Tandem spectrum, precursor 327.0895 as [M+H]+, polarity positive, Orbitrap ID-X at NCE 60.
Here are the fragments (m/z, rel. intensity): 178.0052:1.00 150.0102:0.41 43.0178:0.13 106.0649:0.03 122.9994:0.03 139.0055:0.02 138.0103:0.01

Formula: C18H15ClN2O2
Smiles: c1cccc(N(C)C(=O)c2c(-c3ccccc3Cl)noc2C)c1
